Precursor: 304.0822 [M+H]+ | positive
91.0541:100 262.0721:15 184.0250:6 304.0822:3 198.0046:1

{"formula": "C16H17NOS2", "fragments": "262.0721 C14H16NS2+; 184.0250 C8H10NS2+; 91.0541 C7H7+", "groups": "ketone; thioether; benzene ring; pyridine", "smiles": "CSc1cc(C)n(Cc2ccccc2)c(=S)c1C(C)=O", "name": "1-[1-benzyl-6-methyl-4-(methylsulfanyl)-2-thioxo-1,2-dihydro-3-pyridinyl]ethanone", "instrument": "Orbitrap ID-X", "collision_energy": "30% (normalized)"}
